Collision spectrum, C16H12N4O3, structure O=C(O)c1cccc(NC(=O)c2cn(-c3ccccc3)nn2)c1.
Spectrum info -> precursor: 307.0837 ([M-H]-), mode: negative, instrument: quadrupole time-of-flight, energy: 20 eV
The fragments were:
major at m/z 235.0864 / 116.0504 / 136.0407 [C7H6NO2-].
moderate at m/z 307.0833 [C16H11N4O3-] / 160.0405 / 162.0196 [C8H4NO3-] / 279.0771 / 92.0493 [C6H6N-] / 132.0440 [C8H6NO-].
minor at m/z 207.0947.
CCS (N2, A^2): 180.5
